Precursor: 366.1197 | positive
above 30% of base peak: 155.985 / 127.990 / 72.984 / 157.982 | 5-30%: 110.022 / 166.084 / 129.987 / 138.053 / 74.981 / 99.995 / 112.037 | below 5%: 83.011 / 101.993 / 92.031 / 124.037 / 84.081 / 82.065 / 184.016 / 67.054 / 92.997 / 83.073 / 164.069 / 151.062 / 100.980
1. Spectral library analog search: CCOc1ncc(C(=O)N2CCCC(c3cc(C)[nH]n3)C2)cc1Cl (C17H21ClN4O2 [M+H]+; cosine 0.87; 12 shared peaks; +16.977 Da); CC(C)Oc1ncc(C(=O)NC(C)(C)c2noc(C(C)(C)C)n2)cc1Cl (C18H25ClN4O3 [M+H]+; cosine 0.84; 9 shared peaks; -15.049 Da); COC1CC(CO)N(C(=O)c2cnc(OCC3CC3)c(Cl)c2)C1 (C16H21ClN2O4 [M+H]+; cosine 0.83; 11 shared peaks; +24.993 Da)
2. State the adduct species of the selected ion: [M+H]+
3. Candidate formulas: C15H19ClF3N3O2 (+1.7 ppm), C15H21F2NO5S (+4.3 ppm), C10H19F4N5O3S (-5.6 ppm), C18H16ClN7 (-8.6 ppm); 102 CHNOPSFCl formulas within 10 ppm
4. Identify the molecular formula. C15H19ClF3N3O2
5. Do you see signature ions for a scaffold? 84.081 = tetrahydropyridinium (piperidine type)
6. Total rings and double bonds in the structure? 6
7. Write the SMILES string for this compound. CCOc1ncc(C(=O)NC2CCCN(CC(F)(F)F)C2)cc1Cl
8. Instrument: Bruker timsTOF Pro 2
9. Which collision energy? 60 eV
10. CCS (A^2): 184.7
